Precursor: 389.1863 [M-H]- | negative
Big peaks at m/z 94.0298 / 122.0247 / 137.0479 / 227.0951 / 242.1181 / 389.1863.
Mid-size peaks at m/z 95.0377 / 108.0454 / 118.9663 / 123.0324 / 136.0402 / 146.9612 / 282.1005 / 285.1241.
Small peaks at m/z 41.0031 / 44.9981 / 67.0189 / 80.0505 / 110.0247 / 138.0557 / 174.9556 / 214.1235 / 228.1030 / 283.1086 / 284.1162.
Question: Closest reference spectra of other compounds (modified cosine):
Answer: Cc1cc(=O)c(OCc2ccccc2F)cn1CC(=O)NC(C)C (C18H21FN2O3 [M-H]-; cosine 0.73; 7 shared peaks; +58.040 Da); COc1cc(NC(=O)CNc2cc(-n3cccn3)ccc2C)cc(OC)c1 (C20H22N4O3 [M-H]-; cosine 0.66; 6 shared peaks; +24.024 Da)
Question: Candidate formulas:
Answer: C20H30F3O2P (+0.1 ppm), C24H26N2O3 (-2.0 ppm), C17H31F4O3P (-2.9 ppm), C17H26N8OS (-3.7 ppm), C16H33ClF2N2O2S (+4.2 ppm); 40 CHNOPSFCl formulas within 5 ppm
Question: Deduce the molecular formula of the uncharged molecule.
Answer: C24H26N2O3
Question: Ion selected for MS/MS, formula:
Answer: C24H25N2O3-
Question: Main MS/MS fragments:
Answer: 227.0951 C14H13NO2-; 137.0479 C7H7NO2-; 122.0247 C6H4NO2-
Question: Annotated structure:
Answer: Cc1ccc(COc2cn(CC(=O)NCCc3ccccc3)c(C)cc2=O)cc1
Question: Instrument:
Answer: Orbitrap ID-X, MSn scans merged into one pseudo-MS2
Question: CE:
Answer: merged NCE 20/30/40/60
